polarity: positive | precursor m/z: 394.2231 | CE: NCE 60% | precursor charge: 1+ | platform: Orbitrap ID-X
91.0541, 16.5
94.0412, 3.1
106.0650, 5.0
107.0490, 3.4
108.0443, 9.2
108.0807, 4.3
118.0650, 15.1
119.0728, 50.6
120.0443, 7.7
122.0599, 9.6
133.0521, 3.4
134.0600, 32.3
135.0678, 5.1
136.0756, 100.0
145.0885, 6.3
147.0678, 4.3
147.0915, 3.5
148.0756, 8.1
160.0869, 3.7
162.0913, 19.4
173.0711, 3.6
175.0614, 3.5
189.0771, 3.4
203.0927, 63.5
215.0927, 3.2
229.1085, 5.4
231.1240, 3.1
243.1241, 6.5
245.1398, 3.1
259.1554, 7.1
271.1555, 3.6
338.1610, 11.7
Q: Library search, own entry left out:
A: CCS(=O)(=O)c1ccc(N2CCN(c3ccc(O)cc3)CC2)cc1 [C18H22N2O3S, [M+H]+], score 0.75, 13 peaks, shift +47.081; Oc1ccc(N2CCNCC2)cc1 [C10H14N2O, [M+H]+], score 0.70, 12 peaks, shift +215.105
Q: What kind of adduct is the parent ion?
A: [M+H]+
Q: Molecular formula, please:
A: C22H27N5O2
Q: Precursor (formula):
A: C22H28N5O2+
Q: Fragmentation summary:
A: 203.0927 C10H11N4O+, 162.0913 C10H12NO+, 136.0756 C8H10NO+, 134.0600 C8H8NO+, 119.0728 C8H9N+
Q: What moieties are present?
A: phenol; aniline nitrogen; benzene ring; piperazine
Q: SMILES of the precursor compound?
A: c1(N2CCN(c3ccc(O)cc3)CC2)ccc(-n2cnn(C(C)CC)c2=O)cc1
